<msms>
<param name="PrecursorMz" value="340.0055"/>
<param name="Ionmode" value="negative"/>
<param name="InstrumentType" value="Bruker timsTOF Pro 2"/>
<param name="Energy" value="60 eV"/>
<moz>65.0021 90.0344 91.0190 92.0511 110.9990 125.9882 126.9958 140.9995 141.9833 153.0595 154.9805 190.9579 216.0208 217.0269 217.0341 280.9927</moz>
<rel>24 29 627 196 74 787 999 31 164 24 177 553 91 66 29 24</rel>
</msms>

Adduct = [M-H]-
Neutral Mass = 341.0125
Formula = C14H12ClNO5S
Fragments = 190.9579 C6H4ClO3S-, 126.9958 C6H4ClO-, 91.0190 C6H3O-
Groups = carboxylic acid, methoxy, aniline nitrogen, sulfonamide, benzene ring, aryl chloride
Smiles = COc1cc(S(=O)(=O)Nc2cccc(C(=O)O)c2)ccc1Cl
Name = 3-(4-chloro-3-methoxybenzenesulfonamido)benzoic acid
